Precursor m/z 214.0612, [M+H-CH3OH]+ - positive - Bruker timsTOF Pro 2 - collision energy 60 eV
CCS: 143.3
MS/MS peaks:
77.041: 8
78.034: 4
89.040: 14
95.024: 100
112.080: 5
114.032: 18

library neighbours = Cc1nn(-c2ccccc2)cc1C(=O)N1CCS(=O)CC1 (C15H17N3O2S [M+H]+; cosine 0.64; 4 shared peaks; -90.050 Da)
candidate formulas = C12H11N3O3 (+0.4 ppm), C5H17ClN5O2P (-2.9 ppm), C6H17Cl2N5O (-3.6 ppm), C10H16NO4P (-6.4 ppm); 18 CHNOPSFCl formulas within 10 ppm
formula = C12H11N3O3
fragments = 95.024 C4H3N2O+; 89.040 C7H5+
groups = ester, amide, methoxy, benzene ring, pyrazole
smiles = COC(=O)c1cccc(NC(=O)c2cc[nH]n2)c1
